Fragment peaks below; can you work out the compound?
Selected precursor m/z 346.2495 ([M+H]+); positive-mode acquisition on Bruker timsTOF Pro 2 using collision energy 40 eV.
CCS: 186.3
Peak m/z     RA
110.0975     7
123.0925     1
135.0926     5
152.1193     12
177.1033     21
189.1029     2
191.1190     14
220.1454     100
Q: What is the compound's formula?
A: C20H31N3O2
Q: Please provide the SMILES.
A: CCCC(CCC)C(=O)N1CC2CCCC2(c2nnc(C3CC3)o2)C1
